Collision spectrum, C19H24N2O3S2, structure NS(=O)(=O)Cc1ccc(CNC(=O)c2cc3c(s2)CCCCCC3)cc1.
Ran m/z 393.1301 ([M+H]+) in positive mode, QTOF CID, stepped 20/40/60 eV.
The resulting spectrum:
#;mass/charge;INTENSITY;Ion
1;193.0684;100;C11H13OS+
2;312.1421;54;C19H22NOS+
3;104.0622;31;C8H8+
4;393.1311;24;C19H25N2O3S2+
5;184.0428;8;C8H10NO2S+
6;195.0654;7;
7;165.0735;6;C10H13S+
8;91.0544;5;C7H7+
Collision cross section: 201.6
